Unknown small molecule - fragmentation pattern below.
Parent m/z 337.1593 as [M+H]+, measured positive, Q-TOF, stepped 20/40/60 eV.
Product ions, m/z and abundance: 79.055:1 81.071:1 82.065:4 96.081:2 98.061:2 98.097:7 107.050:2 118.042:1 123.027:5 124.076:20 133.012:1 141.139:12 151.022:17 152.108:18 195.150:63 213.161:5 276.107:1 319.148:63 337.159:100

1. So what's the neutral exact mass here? 336.1508
2. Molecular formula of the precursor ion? C17H25N2O3S+
3. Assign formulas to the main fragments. 319.148 C17H23N2O2S+, 195.150 C11H19N2O+, 152.108 C9H14NO+, 151.022 C8H7OS+, 141.139 C8H17N2+, 124.076 C7H10NO+, 123.027 C7H7S+, 98.097 C6H12N+
4. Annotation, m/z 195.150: C11H19N2O+
5. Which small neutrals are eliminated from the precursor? H2O (water) to 319.148
6. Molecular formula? C17H24N2O3S
7. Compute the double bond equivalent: 7
8. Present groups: amide; alcohol; tertiary amine; thioether; benzene ring; piperazine
9. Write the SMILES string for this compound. CC(C)(O)CN1CCN(C(=O)C2CSc3ccccc3O2)CC1
